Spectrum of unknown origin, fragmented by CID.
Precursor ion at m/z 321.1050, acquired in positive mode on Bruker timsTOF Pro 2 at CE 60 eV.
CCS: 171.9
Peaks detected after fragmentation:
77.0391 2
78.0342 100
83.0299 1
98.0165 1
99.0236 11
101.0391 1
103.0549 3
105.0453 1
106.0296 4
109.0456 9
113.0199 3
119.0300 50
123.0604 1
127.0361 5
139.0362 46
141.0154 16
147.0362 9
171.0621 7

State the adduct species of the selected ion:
[M+H]+
Monoisotopic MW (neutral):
320.0972
Formula, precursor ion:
C16H15F2N2O3+
Annotate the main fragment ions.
171.0621 C9H9F2O+; 139.0362 C8H5F2+; 78.0342 C5H4N+
Which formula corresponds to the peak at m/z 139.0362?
C8H5F2+
The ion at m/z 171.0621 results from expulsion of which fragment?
C7H6N2O2
Give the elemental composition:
C16H14F2N2O3
Rings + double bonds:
10
Anyone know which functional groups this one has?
ester, amide, methoxy, benzene ring, pyridine, aryl fluoride
Top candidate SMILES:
COC(=O)C(C)(NC(=O)c1ccccn1)c1cc(F)ccc1F
